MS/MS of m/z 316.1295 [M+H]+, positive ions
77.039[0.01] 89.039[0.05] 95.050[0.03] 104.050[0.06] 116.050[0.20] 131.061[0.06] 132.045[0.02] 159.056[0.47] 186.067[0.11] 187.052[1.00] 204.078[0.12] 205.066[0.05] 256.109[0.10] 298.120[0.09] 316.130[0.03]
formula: C16H17N3O4
precursor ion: C16H18N3O4+
fragments: 298.120 C16H16N3O3+; 256.109 C14H14N3O2+; 204.078 C10H10N3O2+; 187.052 C10H7N2O2+; 186.067 C10H8N3O+; 159.056 C9H7N2O+; 131.061 C8H7N2+; 104.050 C7H6N+
neutral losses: H2O (water) to 298.120, C2H4O2 (acetic acid) to 256.109
rdbe: 10
groups: carboxylic acid, amide, benzene ring, imidazole
smiles: c1(C(=O)NC2(CC(=O)O)CCC2)cccc(-n2cc[nH]c2=O)c1
instrument: Bruker timsTOF Pro 2
collision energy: stepped 20/40/60 eV
ccs: 172.9
